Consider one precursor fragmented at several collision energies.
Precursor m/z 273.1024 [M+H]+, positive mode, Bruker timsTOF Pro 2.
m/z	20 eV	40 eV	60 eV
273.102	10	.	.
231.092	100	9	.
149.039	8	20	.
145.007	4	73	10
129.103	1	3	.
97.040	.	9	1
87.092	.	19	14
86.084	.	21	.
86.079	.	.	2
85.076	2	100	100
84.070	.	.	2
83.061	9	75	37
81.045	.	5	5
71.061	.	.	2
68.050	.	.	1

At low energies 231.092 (C8H15N4O2S+) dominates the spectrum; 85.076 (C4H9N2+) does so at high energies.
Formula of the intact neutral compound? C10H16N4O3S. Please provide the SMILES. CC(=O)N1CCN(S(=O)(=O)c2cn[nH]c2C)CC1.
